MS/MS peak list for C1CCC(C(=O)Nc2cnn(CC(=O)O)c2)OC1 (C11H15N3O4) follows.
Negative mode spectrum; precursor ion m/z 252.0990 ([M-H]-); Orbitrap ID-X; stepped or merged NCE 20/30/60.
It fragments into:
weak: m/z 67.030 72.009 110.061
medium: m/z 181.098
strong: m/z 128.071 252.099 41.998 208.109
